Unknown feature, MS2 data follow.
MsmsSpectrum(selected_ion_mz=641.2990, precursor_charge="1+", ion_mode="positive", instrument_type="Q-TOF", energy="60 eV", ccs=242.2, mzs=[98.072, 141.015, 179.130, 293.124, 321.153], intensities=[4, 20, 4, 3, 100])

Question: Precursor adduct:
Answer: [2M+H]+
Question: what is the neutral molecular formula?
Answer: C16H18F2N4O
Question: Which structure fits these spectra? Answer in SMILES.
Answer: CCn1cnnc1C1CCN(C(=O)c2cc(F)ccc2F)CC1
